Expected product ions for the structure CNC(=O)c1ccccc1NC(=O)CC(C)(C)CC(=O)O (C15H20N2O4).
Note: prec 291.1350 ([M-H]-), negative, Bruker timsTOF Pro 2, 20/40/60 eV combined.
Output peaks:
over 30%	92.0502 [C6H6N-], 149.0720 [C8H9N2O-], 273.1240 [C15H17N2O3-], 291.1346 [C15H19N2O4-]
5 to 30%	97.0655 [C6H9O-], 141.0557 [C7H9O3-], 173.0718 [C10H9N2O-], 229.1343 [C14H17N2O-], 247.1450 [C14H19N2O2-]
CCS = 168.2
